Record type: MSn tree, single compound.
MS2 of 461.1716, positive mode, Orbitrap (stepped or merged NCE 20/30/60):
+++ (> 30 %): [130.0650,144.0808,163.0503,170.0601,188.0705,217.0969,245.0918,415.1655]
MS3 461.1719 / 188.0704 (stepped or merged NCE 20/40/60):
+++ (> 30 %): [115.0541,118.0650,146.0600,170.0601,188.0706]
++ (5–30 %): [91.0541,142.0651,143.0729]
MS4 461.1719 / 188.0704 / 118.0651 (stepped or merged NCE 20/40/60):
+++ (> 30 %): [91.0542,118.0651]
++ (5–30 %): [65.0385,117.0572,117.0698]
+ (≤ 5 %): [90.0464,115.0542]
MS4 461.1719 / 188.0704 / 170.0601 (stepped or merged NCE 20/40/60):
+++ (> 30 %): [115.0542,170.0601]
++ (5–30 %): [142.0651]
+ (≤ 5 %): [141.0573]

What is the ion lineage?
C26H25N2O6+, minus C15H15NO4 gives C11H10NO2+, minus C3H2O2 gives C8H8N+
C26H25N2O6+, minus C15H15NO4 gives C11H10NO2+, minus H2O gives C11H8NO+
Q: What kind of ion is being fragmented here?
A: [M+H]+
Q: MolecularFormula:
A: C26H24N2O6
Q: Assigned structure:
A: O=C(COc1ccc2c3c(c(=O)oc2c1)CCCC3)NC(Cc1c[nH]c2ccccc12)C(=O)O
